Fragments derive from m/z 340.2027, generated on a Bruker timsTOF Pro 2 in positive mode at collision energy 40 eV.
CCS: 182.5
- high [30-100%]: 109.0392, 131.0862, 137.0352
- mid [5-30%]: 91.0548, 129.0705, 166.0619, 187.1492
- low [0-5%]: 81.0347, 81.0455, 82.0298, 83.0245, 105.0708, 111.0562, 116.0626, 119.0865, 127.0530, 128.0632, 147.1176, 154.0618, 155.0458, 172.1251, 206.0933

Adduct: [M+H]+
Monoisotopic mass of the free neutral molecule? 339.1947
Precursor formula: C20H26N3O2+
Fragmentation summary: 187.1492 C14H19+, 166.0619 C7H8N3O2+, 147.1176 C11H15+, 137.0352 C6H5N2O2+, 131.0862 C10H11+, 129.0705 C10H9+, 109.0392 C5H5N2O+, 91.0548 C7H7+
Propose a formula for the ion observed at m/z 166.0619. C7H8N3O2+
Which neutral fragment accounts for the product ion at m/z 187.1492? C6H7N3O2
Peaks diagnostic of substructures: 91.0548 = benzyl/tropylium
What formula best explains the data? C20H25N3O2
Double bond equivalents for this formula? 10
Predicted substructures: amide; methoxy; benzene ring; pyrrolidine
Structure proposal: COc1ccc(C(=O)N2CCCC2c2ccc(C(C)(C)C)cc2)nn1
